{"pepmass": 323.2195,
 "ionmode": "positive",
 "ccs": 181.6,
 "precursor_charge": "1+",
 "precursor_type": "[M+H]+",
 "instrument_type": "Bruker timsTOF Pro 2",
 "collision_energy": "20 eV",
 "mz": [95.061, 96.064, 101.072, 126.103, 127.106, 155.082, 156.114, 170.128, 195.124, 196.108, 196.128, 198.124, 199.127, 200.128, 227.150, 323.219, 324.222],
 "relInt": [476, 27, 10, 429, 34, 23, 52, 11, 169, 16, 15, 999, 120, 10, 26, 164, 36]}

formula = C15H26N6O2
groups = amide; tertiary amine; urea; piperazine; pyrazole
smiles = CC(=O)N1CCN(CCNC(=O)N(C)Cc2cnn(C)c2)CC1
